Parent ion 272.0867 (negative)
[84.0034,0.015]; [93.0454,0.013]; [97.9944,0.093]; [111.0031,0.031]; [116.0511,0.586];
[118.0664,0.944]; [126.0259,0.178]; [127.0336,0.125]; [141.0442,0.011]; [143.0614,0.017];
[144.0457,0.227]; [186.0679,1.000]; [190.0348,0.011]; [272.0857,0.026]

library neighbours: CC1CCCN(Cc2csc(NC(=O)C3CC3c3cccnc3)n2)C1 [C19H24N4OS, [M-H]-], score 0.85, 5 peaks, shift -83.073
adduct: [M-H]-
candidate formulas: C6H17ClFN7S (+0.4 ppm), C14H15N3OS (+1.4 ppm), C13H17ClFNO2 (+2.9 ppm), C8H17F2N3O3S (-6.9 ppm), C16H13F2NO (-9.3 ppm); 28 CHNOPSFCl formulas within 10 ppm
formula: C14H15N3OS
name: N-(4-ethyl-1,3-thiazol-2-yl)-2-(pyridin-3-yl)cyclopropane-1-carboxamide
smiles: CCc1csc(NC(=O)C2CC2c2cccnc2)n1
instrument: Bruker timsTOF Pro 2
collision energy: 40 eV
ccs: 170.8
